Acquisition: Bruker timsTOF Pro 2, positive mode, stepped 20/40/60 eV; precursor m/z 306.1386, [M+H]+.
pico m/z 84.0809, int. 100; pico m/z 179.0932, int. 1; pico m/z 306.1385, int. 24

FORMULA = C14H19N5OS
FRAGMENTS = 84.0809 C5H10N+
DIAGNOSTIC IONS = 84.0809 = tetrahydropyridinium (piperidine type)
GROUPS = amide; secondary amine; piperidine; thiophene
SMILES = O=C(NCCc1ccsc1)c1ncn(C2CCCNC2)n1
NAME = 1-(piperidin-3-yl)-N-[2-(thiophen-3-yl)ethyl]-1H-1,2,4-triazole-3-carboxamide
